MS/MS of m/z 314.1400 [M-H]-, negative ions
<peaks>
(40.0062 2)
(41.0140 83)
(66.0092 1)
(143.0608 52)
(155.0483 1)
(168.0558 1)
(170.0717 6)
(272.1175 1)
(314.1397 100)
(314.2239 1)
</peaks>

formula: C19H17N5
fragments: 170.0717 C10H8N3-; 143.0608 C9H7N2-; 41.0140 CHN2-
groups: aniline nitrogen, nitrile, guanidine, benzene ring, pyridine
smiles: CC(N=C(NC#N)Nc1cccc2ncccc12)c1ccccc1
instrument: Orbitrap ID-X
collision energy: NCE 20
